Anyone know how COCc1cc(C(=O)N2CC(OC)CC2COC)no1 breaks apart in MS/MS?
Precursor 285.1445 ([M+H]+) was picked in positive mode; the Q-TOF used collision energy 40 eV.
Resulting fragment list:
peakList = [(67.0544,3),(71.0494,3),(80.0498,8),(82.0284,2),(82.0644,4),(97.0650,7),(108.0449,19),(140.0346,100),(221.0925,5),(253.1196,8)]
Collision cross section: 163.8
